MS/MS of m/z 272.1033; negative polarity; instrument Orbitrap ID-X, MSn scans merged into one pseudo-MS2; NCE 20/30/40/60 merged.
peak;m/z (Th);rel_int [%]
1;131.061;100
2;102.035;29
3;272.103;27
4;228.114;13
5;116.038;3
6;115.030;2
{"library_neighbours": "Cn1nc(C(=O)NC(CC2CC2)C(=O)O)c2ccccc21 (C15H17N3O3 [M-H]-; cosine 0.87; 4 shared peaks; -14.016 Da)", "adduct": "[M-H]-", "candidate_formulas": "C11H19ClF3NO (-0.5 ppm), C9H15F4N3O2 (+2.0 ppm), C14H15N3O3 (-2.8 ppm), C14H18ClF2N (+3.6 ppm), C7H20FN5OS2 (+4.6 ppm); 10 CHNOPSFCl formulas within 5 ppm", "formula": "C14H15N3O3", "fragments": "228.114 C13H14N3O-, 131.061 C8H7N2-, 102.035 C7H4N-", "rdbe": "9", "smiles": "Cn1nc(C(=O)N2CCC(C(=O)O)C2)c2ccccc21"}
